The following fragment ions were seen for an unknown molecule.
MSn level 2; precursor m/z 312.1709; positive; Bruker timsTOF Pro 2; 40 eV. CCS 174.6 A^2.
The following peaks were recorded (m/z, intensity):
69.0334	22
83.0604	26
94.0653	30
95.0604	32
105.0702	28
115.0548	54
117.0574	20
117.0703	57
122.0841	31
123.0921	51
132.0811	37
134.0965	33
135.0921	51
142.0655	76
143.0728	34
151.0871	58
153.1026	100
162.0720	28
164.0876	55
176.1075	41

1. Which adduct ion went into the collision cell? [M+H]+
2. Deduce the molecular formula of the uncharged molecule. C18H21N3O2
3. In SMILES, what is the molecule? Cn1nccc1C1OCCC1C(=O)NCC1Cc2ccccc21
